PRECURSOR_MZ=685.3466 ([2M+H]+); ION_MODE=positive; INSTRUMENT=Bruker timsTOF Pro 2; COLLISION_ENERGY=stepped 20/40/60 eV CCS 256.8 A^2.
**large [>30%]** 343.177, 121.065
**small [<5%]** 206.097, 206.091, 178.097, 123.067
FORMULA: C18H22N4O3
GROUPS: amide; methoxy; benzene ring; piperidine; pyrimidine
SMILES: COc1ccc(CNC(=O)C2CCN(c3cc(O)ncn3)CC2)cc1
